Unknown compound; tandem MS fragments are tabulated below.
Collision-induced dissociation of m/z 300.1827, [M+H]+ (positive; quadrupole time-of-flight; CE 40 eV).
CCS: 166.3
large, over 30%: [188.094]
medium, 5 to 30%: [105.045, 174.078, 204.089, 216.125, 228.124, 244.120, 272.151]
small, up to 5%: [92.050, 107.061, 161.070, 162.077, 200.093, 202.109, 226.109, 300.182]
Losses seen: C2H4 (ethylene) to 272.151
Which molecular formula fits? C16H21N5O
Structure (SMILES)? CCn1c(-c2ccccn2)nnc1N1CCOCC2(CC2)C1
